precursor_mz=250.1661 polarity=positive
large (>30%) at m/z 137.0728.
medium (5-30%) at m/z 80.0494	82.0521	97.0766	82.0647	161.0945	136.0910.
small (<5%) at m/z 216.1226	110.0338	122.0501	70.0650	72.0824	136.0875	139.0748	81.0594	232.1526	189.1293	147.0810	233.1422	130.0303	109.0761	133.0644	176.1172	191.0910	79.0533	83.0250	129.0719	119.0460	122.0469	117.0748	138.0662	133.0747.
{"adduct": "[M+H]+", "formula": "C12H19N5O", "rdbe": "6", "smiles": "CC(C)c1cc(-c2nc(C(N)C(C)C)no2)n[nH]1", "instrument": "Bruker timsTOF Pro 2", "collision_energy": "40 eV", "ccs": "161.1"}
